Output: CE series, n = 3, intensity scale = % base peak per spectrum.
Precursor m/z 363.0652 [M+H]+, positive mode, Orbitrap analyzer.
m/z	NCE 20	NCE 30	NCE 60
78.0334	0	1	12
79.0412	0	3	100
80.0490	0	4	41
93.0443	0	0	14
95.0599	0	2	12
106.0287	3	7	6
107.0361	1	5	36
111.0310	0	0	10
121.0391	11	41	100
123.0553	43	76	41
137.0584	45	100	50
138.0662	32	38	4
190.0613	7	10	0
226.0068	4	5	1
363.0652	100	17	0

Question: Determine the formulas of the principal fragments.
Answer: 138.0662 C6H8N3O+; 123.0553 C6H7N2O+; 121.0391 C6H5N2O+; 95.0599 C5H7N2+; 93.0443 C5H5N2+; 80.0490 C5H6N+; 78.0334 C5H4N+
Question: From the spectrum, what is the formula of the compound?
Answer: C16H12ClFN4O3
Question: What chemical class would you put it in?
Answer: Phenylpyrrolidines
Question: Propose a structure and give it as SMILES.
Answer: O=C(NNC1CC(=O)N(c2ccc(F)c(Cl)c2)C1=O)c1ccncc1
Question: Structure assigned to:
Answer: N'-[1-(3-chloro-4-fluorophenyl)-2,5-dioxopyrrolidin-3-yl]pyridine-4-carbohydrazide
